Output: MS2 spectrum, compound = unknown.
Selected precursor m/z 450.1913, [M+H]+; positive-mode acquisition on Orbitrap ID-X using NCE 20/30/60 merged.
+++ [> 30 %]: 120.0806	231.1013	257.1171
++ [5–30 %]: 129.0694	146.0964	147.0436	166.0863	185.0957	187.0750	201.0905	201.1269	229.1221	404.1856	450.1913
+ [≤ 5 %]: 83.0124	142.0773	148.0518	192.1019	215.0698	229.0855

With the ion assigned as [M+H]+, the free molecule has mass 450.1913 - 1.0073 = 449.1840.
At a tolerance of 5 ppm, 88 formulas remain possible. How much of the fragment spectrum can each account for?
C26H27NO6 +0.4 ppm, 100%
C19H27N7O4S -1.1 ppm, 100%
C23H28FNO7 -2.1 ppm, 100%
C21H28ClN5O4 +2.3 ppm, 100%
Equal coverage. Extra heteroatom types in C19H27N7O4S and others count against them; C26H27NO6 stands (+0.4 ppm, RDBE 14).
Identify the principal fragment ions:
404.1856 C25H26NO4+, loss of formic acid (or H2O + CO) (CH2O2)
257.1171 C16H17O3+, loss of C10H11NO3
231.1013 C14H15O3+, loss of C12H13NO3
229.1221 C15H17O2+, loss of C11H11NO4
185.0957 C13H13O+, loss of C13H15NO5
166.0863 C9H12NO2+, loss of C17H16O4
146.0964 C10H12N+, loss of C16H16O6
129.0694 C10H9+, loss of C16H19NO6
120.0806 C8H10N+, loss of C18H18O6; phenylalanine immonium
The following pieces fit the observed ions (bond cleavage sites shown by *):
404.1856 *C(Cc1ccccc1)NC(=O)C(C)Oc1ccc2c3c(c(=O)oc2c1C)CCCC3
257.1171 *C(C)Oc1ccc2c3c(c(=O)oc2c1C)CCCC3
231.1013 *Oc1ccc2c3c(c(=O)oc2c1C)CCCC3
166.0863 *NC(Cc1ccccc1)C(=O)O
So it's Cc1c(OC(C)C(=O)NC(Cc2ccccc2)C(=O)O)ccc2c3c(c(=O)oc12)CCCC3, which fits C26H27NO6.
What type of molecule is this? Carboxylic acids and derivatives / Amino acids, peptides, and analogues
